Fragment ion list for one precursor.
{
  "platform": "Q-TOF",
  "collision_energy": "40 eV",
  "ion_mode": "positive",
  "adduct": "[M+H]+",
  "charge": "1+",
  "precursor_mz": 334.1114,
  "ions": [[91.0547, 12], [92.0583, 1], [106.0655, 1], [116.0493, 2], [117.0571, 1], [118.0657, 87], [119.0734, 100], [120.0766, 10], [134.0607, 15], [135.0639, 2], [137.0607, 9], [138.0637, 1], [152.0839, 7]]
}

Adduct [M+H]+ -> M = 334.1114 - 1.0073 = 333.1041 Da
69 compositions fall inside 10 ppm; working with C17H19NO4S (+1.9 ppm; RDBE 9).
Assigned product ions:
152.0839 C9H12O2+, loss of C8H8NO2S
137.0607 C8H9O2+, loss of C9H11NO2S
119.0734 C8H9N+, loss of C9H11O4S
118.0657 C8H8N+, loss of C9H12O4S
91.0547 C7H7+, loss of C10H13NO4S; benzyl/tropylium
Substructure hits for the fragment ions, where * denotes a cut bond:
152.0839 *c1cc(OC)c(C)cc1OC
119.0734 *N1CCc2ccccc21
118.0657 *N1CCc2ccccc21
91.0547 *Cc1ccccc1*
Conclusion: 1-(2,5-dimethoxy-4-methylbenzenesulfonyl)-2,3-dihydro-1H-indole, C17H19NO4S, COc1cc(S(=O)(=O)N2CCc3ccccc32)c(OC)cc1C.
